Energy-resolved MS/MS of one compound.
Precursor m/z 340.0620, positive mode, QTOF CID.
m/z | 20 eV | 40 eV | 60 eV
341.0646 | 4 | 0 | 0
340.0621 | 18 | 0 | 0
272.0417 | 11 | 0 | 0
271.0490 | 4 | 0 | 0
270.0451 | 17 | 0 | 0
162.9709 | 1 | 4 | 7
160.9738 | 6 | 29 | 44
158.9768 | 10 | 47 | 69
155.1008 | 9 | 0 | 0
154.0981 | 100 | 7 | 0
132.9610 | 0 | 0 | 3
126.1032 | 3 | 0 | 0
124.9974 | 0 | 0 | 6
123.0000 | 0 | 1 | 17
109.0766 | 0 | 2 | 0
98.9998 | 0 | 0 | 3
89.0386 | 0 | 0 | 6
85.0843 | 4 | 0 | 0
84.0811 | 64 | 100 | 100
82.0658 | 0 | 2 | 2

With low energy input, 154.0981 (C7H12N3O+) is the prominent product ion; with high energy input, 84.0811 (C5H10N+) is.
Which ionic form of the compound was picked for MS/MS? [M+H]+. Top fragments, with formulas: 270.0451 C13H14Cl2NO+; 158.9768 C7H5Cl2+; 154.0981 C7H12N3O+; 123.0000 C7H4Cl+; 84.0811 C5H10N+. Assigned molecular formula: C15H15Cl2N3O2. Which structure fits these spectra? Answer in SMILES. O=C(Cc1cccc(Cl)c1Cl)N1CCCCC1c1ncon1.
